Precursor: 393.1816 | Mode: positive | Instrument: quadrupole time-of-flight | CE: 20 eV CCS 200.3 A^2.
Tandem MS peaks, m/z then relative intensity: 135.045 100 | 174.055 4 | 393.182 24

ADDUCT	[M+H]+
NEUTRAL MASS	392.1736
FORMULA	C23H24N2O4
PRECURSOR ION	C23H25N2O4+
DIAGNOSTIC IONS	135.045 = methylenedioxybenzyl or methoxybenzoyl
GROUPS	amide; lactam; benzene ring
SMILES	c1c(CN(C(=O)c2ccc3c(c2)CCC(=O)N3)C2CCCC2)ccc2c1OCO2
NAME	N-[(1,3-dioxaindan-5-yl)methyl]-N-cyclopentyl-2-oxo-1,2,3,4-tetrahydroquinoline-6-carboxamide
